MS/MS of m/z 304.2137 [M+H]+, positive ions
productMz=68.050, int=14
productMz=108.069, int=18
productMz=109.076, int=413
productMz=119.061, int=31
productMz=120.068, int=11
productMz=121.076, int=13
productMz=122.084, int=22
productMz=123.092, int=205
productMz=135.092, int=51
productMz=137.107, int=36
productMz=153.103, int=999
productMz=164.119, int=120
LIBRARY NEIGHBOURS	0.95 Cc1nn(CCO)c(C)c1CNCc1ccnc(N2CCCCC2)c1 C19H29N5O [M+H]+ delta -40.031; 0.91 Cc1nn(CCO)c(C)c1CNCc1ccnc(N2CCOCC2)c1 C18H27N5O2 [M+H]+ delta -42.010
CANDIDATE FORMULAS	C16H25N5O (+1.7 ppm), C15H29NO5 (+6.1 ppm), C13H29N5OS (-9.4 ppm); 8 CHNOPSFCl formulas within 10 ppm
FORMULA	C16H25N5O
SMILES	Cc1nn(CCO)c(C)c1CNCc1ccnc(N(C)C)c1
NAME	2-{4-[({[2-(dimethylamino)pyridin-4-yl]methyl}amino)methyl]-3,5-dimethyl-1H-pyrazol-1-yl}ethan-1-ol
INSTRUMENT	Bruker timsTOF Pro 2
COLLISION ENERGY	40 eV
CCS	163.7
